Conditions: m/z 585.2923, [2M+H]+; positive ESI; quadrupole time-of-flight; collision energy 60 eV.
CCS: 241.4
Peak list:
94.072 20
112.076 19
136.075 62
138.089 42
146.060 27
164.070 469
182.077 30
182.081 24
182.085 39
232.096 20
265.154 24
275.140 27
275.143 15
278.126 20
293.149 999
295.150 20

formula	C15H20N2O4
fragments	293.149 C15H21N2O4+, 164.070 C9H10NO2+, 136.075 C8H10NO+
smiles	CC(C)c1cc(C(=O)N2CC(C)C(C(=O)O)C2)cc(O)n1
name	rac-(3R,4R)-1-[2-hydroxy-6-(propan-2-yl)pyridine-4-carbonyl]-4-methylpyrrolidine-3-carboxylic acid
